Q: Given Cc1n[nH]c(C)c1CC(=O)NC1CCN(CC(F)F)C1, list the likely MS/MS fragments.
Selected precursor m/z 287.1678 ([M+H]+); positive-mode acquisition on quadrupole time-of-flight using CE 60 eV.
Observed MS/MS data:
high (>30%): 109.0764 | mid (5-30%): 92.0309, 134.0780 | low (<5%): 68.0503, 132.0620
Ion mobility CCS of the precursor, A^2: 166.6
